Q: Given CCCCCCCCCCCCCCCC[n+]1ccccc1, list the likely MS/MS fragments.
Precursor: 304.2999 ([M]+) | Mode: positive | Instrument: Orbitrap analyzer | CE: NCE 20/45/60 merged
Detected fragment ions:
41.0385 63 C3H5+
43.0541 58 C3H7+
57.0697 189 C4H9+
71.0852 64 C5H11+
80.0491 999 C5H6N+
85.1008 24 C6H13+
304.3001 893 C21H38N+
